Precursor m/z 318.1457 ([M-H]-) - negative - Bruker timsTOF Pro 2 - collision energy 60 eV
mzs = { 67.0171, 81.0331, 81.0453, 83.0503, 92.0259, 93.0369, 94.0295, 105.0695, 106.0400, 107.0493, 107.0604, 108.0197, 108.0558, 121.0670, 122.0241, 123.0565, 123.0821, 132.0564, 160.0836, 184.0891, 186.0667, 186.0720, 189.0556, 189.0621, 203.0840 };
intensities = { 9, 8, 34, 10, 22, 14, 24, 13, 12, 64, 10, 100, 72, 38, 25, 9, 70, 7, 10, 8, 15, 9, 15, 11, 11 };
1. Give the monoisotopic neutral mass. 319.1532
2. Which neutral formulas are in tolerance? C16H21N3O4 (-0.7 ppm), C16H24ClF2NO (+4.8 ppm), C10H23F2N3O6 (-7.9 ppm); 31 CHNOPSFCl formulas within 10 ppm
3. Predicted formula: C16H21N3O4
4. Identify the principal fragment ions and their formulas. 203.0840 C11H11N2O2-, 123.0821 C8H11O-, 121.0670 C8H9O-, 108.0197 C4H2N3O-, 94.0295 C5H4NO-, 93.0369 C6H5O-, 92.0259 C4H2N3-, 83.0503 C5H7O-
5. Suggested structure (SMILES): Cc1oc(C(C)C)cc1C(=O)Nc1cnn(C(C)(C)C(=O)O)c1
6. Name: 2-methyl-2-{4-[2-methyl-5-(propan-2-yl)furan-3-amido]-1H-pyrazol-1-yl}propanoic acid
